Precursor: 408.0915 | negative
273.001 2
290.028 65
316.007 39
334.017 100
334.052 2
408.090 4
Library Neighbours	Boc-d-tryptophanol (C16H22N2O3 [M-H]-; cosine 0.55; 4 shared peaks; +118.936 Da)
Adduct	[M-H]-
Formula	C18H24BrN3O3
Precursor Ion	C18H23BrN3O3-
Smiles	CC(C)(C)OC(=O)N1C2CCC(C2)C1C(=O)Nc1ccc(Br)cc1N
Instrument	Orbitrap ID-X
Collision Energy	15% (normalized)
